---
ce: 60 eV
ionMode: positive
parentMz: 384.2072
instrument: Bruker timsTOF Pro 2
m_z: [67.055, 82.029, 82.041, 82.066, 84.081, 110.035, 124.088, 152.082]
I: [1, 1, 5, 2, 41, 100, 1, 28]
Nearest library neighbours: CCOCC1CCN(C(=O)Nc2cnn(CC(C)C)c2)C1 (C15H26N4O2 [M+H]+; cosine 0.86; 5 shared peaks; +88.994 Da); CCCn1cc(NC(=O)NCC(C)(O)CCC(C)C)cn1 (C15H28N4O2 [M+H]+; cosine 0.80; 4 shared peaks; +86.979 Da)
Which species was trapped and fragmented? [M+H]+
Which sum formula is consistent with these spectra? C17H29N5O3S
What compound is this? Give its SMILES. CCCn1cc(NC(=O)N2CCCC(S(=O)(=O)NC3CCCC3)C2)cn1
What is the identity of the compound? 3-(cyclopentylsulfamoyl)-N-(1-propyl-1H-pyrazol-4-yl)piperidine-1-carboxamide
